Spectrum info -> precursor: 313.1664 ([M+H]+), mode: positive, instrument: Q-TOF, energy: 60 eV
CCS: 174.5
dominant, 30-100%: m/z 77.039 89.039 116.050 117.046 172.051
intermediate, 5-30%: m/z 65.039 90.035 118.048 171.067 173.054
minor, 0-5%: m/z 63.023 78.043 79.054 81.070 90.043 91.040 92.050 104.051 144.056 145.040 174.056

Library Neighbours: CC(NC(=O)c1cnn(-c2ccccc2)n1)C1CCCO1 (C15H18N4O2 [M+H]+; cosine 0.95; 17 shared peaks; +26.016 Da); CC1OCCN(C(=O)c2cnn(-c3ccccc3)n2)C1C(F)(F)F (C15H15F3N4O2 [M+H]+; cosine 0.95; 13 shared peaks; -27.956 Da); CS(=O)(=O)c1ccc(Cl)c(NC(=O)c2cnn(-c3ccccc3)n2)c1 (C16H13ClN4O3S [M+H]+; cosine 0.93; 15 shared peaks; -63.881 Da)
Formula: C17H20N4O2
Fragments: 172.051 C9H6N3O+; 171.067 C9H7N4+; 79.054 C6H7+; 77.039 C6H5+; 65.039 C5H5+
Smiles: O=C(c1cnn(-c2ccccc2)n1)N1CCOC2CCCCC21
Name: 4-(2-phenyl-2H-1,2,3-triazole-4-carbonyl)-octahydro-2H-1,4-benzoxazine
